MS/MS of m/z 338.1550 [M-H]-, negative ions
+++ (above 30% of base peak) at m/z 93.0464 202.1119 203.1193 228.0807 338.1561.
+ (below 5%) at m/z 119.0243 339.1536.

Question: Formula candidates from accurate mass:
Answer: C24H21NO (-0.1 ppm), C16H25N3O3S (+1.8 ppm), C14H27F2N3S2 (+2.4 ppm), C12H21N9OS (+9.7 ppm); 41 CHNOPSFCl formulas within 10 ppm
Question: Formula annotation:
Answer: C16H25N3O3S
Question: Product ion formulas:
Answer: 228.0807 C9H14N3O2S-, 203.1193 C12H15N2O-, 202.1119 C12H14N2O-
Question: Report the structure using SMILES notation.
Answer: CC(C)(C)NS(=O)(=O)c1ccc(NC(=O)C2CCCCC2)nc1
Question: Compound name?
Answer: N-[5-(tert-butylsulfamoyl)pyridin-2-yl]cyclohexanecarboxamide
Question: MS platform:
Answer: Bruker timsTOF Pro 2
Question: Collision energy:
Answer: 40 eV
Question: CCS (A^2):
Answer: 189.4
